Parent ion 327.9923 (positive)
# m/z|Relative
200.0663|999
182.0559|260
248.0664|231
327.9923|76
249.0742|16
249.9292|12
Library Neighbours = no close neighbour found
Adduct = [M+H]+
Neutral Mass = 326.9855
Formula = C11H10BrN3O4
Smiles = Cn1c(NC(=O)c2ccc(Br)o2)cc(=O)n(C)c1=O
Instrument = Orbitrap ID-X
Collision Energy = 15% (normalized)
